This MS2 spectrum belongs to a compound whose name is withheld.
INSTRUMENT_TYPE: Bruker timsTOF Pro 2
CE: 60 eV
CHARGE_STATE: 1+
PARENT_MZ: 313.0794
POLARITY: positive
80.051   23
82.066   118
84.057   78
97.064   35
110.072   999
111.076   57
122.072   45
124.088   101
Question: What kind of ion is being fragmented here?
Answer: [M+H]+
Question: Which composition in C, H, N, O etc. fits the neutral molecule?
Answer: C12H16N4O2S2
Question: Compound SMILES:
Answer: C1CN(S(=O)(=O)c2cccs2)CCC1c1nncn1C
